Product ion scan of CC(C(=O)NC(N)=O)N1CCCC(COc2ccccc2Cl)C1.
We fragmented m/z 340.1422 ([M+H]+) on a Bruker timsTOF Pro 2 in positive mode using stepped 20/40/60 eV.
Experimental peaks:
(72.0815,0.07) "C4H10N+", (96.0812,0.08) "C6H10N+", (110.0972,0.25) "C7H12N+", (124.1129,0.04) "C8H14N+", (125.1203,0.06) "C8H15N+", (252.1158,1.00) "C14H19ClNO+", (297.1367,0.43) "C15H22ClN2O2+", (323.1158,0.74) "C16H20ClN2O3+", (340.1425,0.14) "C16H23ClN3O3+"
